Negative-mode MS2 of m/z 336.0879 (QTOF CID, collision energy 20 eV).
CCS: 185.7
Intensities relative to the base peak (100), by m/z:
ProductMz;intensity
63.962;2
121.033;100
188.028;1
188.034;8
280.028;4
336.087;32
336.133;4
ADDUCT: [M-H]-
PRECURSOR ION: C14H17F3NO3S-
NEUTRAL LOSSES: C4H8 (butene) to 280.028
FORMULA: C14H18F3NO3S
RDBE: 5
GROUPS: amide, sulfone, benzene ring, trifluoromethyl
NAME: N-[2-(2-methylpropane-2-sulfonyl)ethyl]-3-(trifluoromethyl)benzamide
SMILES: CC(C)(C)S(=O)(=O)CCNC(=O)c1cccc(C(F)(F)F)c1
